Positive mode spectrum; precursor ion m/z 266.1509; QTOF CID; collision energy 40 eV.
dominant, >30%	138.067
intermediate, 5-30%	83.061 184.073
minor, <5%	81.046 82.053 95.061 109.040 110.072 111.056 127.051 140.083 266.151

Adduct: [M+H]+
Formula: C13H19N3O3
Groups: carboxylic acid; amide; imidazole
Smiles: Cn1cncc1C(=O)N(CC(=O)O)C1CCCCC1
